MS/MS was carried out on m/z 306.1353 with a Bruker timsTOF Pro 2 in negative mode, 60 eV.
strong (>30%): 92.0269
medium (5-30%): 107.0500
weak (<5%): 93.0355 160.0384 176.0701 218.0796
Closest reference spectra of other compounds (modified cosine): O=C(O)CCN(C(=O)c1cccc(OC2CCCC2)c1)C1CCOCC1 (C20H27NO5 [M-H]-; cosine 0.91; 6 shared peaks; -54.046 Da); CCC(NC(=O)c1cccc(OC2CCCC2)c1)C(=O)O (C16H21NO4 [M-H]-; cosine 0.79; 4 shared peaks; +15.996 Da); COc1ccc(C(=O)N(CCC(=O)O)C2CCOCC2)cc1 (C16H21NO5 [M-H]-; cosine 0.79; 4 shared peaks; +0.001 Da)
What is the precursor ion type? [M-H]-
Neutral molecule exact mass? 307.1420
Empirical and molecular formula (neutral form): C16H21NO5
What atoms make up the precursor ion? C16H20NO5-
Connectivity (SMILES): COc1cccc(C(=O)N(CCC(=O)O)C2CCOCC2)c1
